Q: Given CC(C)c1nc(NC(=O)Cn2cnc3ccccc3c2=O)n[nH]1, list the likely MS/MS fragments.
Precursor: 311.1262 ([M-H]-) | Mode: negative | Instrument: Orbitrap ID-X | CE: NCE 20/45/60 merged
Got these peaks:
Big peaks (> 30 %) at m/z 311.125 [C15H15N6O2-]	151.062 [C6H7N4O-]	145.040 [C8H5N2O-].
Mid-size peaks (5–30 %) at m/z 125.083 [C5H9N4-]	136.038 [C5H4N4O-]	185.036 [C10H5N2O2-].
Small peaks (≤ 5 %) at m/z 165.078 [C7H9N4O-]	159.056 [C9H7N2O-]	135.031 [C5H3N4O-].
